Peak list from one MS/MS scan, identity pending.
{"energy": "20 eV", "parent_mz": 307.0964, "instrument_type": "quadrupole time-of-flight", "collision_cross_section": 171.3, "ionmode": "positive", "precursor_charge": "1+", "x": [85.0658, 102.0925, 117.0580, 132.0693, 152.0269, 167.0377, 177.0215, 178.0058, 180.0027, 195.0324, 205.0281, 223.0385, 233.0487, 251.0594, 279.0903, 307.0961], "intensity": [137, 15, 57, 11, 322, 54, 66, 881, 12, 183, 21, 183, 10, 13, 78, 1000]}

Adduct [M+H]+ -> M = 307.0964 - 1.0073 = 306.0891 Da
Accurate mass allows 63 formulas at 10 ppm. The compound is C14H15ClN4O2 (+2.5 ppm, 9 rings plus double bonds).
Fragment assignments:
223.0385 C9H8ClN4O+, loss of C5H8O
85.0658 C5H9O+, loss of C9H7ClN4O
Putative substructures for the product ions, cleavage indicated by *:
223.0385 *NC(=O)c1cn(-c2ccccc2Cl)nn1
85.0658 *C1(C)CCOC1
With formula C14H15ClN4O2, the structure that explains the spectrum is CC1(NC(=O)c2cn(-c3ccccc3Cl)nn2)CCOC1.
